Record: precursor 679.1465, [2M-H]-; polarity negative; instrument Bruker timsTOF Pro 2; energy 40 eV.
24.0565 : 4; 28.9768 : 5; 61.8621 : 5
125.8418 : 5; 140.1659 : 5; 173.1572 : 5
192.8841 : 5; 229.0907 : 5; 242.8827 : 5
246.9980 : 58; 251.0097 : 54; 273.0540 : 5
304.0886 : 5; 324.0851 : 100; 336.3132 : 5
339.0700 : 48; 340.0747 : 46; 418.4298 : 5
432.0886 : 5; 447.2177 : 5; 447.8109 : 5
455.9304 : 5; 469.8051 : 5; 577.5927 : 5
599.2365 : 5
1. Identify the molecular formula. C14H11F3N4O3
2. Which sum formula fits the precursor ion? C28H21F6N8O6-
